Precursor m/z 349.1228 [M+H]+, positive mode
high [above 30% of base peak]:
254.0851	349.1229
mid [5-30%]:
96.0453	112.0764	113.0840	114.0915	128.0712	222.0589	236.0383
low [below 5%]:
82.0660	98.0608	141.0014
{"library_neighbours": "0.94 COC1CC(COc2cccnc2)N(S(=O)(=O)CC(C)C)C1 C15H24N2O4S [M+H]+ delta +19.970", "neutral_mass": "348.1144", "formula": "C17H20N2O4S", "fragments": "254.0851 C12H16NO3S+; 236.0383 C11H10NO3S+; 222.0589 C11H12NO2S+; 114.0915 C6H12NO+; 113.0840 C6H11NO+", "smiles": "c1cccc(S(=O)(=O)N2CC(OC)CC2COc2cccnc2)c1", "instrument": "Bruker timsTOF Pro 2", "collision_energy": "20 eV", "ccs": "173.6"}
